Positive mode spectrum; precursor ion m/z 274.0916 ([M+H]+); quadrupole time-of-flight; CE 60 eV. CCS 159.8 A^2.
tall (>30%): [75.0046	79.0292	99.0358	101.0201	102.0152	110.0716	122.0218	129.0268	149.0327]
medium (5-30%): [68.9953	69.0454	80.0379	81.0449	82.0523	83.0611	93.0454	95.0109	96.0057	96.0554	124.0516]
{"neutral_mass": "273.0837", "formula": "C10H10F3N5O", "groups": "amide, pyrazole, trifluoromethyl", "smiles": "Cn1cc(NC(=O)Cn2ccc(C(F)(F)F)n2)cn1"}
